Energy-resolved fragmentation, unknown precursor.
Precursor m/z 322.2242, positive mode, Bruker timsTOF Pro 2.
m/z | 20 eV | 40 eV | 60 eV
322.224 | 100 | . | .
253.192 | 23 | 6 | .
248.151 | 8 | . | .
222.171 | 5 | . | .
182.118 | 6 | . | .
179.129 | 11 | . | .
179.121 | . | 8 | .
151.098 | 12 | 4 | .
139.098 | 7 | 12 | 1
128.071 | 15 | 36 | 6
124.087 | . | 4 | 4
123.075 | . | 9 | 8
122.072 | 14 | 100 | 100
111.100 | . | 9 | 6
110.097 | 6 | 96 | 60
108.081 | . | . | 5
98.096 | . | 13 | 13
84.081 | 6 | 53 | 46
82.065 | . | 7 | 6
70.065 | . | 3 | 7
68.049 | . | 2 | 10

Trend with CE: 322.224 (C16H28N5O2+) dominant early, 122.072 (C6H8N3+) dominant late.
ADDUCT: [M+H]+
FRAGMENTS: 253.192 C14H25N2O2+; 179.129 C9H15N4+; 151.098 C7H11N4+; 139.098 C6H11N4+; 128.071 C6H10NO2+; 122.072 C6H8N3+; 110.097 C7H12N+; 98.096 C6H12N+
FORMULA: C16H27N5O2
SMILES: CC(C)COC(=O)N1CCC(NC2CCCn3ncnc32)CC1
